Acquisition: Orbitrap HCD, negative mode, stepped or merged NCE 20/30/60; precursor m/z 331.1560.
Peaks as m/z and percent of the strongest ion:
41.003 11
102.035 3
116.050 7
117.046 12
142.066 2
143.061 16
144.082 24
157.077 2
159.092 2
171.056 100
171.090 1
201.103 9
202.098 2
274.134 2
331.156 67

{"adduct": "[M-H]-", "candidate_formulas": "C10H18F2N10O (-0.1 ppm), C20H20N4O (-1.3 ppm), C12H22ClFN8 (-2.2 ppm); 21 CHNOPSFCl formulas within 5 ppm", "formula": "C20H20N4O", "precursor_ion": "C20H19N4O-", "fragments": "201.103 C12H13N2O-, 171.056 C10H7N2O-, 144.082 C10H10N-, 143.061 C9H7N2-, 117.046 C7H5N2-, 116.050 C8H6N-, 102.035 C7H4N-, 41.003 C2HO-", "name": "N-[1-(3-cyanophenyl)ethyl]-3-(1H-indazol-3-yl)-N-methylpropanamide", "smiles": "n1[nH]c(CCC(=O)N(C)C(C)c2cccc(C#N)c2)c2ccccc12"}
